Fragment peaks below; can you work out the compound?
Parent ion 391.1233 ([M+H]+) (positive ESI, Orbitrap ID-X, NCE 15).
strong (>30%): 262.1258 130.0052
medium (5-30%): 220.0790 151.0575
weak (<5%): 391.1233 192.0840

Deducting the [M+H]+ adduct from the precursor gives 391.1233 - 1.0073 = 390.1160 Da.
74 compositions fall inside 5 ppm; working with C20H23ClN2O2S (-2.2 ppm; RDBE 10).
Fragment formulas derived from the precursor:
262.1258 C15H20NOS+, loss of C5H4ClNO
220.0790 C12H14NOS+, loss of C8H10ClNO
151.0575 C9H11S+, loss of C11H13ClN2O2
130.0052 C5H5ClNO+, loss of C15H19NOS
Fragment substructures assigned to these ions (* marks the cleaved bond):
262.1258 *C1CCN(C(=O)C2(c3cccs3)CCCC2)CC1
151.0575 *C1(c2cccs2)CCCC1
130.0052 *Oc1ccncc1Cl
Identified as O=C(N1CCC(Oc2ccncc2Cl)CC1)C1(c2cccs2)CCCC1 (molecular formula C20H23ClN2O2S).
